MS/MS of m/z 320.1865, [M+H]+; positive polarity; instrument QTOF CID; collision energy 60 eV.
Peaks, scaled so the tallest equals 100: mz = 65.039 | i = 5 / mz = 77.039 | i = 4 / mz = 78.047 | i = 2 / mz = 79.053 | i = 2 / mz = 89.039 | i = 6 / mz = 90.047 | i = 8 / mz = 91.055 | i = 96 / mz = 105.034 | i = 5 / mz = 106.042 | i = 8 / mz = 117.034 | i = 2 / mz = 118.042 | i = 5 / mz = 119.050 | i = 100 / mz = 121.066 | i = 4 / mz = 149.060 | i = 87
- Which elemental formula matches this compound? C18H25NO4
- Proposed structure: COC(=O)c1cccc(CN2CC(O)C(O)CC23CCCC3)c1
- Name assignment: rac-methyl 3-{[(8R,9S)-8,9-dihydroxy-6-azaspiro[4.5]decan-6-yl]methyl}benzoate
